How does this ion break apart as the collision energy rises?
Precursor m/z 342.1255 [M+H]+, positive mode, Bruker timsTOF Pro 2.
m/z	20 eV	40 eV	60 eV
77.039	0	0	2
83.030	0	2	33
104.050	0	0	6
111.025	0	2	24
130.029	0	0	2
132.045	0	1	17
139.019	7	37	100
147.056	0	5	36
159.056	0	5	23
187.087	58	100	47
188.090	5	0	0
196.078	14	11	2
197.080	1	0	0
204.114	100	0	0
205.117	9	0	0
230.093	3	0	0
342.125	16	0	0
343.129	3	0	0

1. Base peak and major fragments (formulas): 196.078 C10H11FNO2+, 159.056 C9H7N2O+, 147.056 C8H7N2O+, 139.019 C7H4FO2+, 132.045 C8H6NO+, 111.025 C6H4FO+, 83.030 C5H4F+
2. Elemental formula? C18H16FN3O3
3. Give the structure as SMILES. O=C(NC(C)Cn1ncc2ccccc2c1=O)c1ccc(F)cc1O
